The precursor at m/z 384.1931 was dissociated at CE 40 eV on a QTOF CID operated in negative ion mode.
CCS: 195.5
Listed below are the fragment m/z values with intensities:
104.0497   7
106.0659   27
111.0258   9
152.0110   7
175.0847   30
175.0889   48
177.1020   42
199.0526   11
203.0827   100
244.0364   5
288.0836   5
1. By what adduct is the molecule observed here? [M+HCOO]-
2. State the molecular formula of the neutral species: C20H25N3O2
3. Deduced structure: CCNC(=O)c1cccc(CNC(=O)NCc2ccc(CC)cc2)c1
4. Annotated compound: N-ethyl-3-[({[(4-ethylphenyl)methyl]carbamoyl}amino)methyl]benzamide
